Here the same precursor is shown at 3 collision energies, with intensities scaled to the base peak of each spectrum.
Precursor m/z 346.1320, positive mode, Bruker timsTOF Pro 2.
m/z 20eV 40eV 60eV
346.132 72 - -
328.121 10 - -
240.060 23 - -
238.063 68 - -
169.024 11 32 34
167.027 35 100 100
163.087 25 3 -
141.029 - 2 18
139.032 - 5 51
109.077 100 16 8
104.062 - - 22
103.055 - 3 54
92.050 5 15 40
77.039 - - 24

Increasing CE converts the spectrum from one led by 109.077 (C6H9N2+) to one led by 167.027 (C9H8ClO+).
- How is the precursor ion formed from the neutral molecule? [M+H]+
- Which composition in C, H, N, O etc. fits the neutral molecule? C18H20ClN3O2
- Structure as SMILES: Cc1cc(Cl)c(C(=O)NCCC(=O)NCc2ccccn2)cc1C
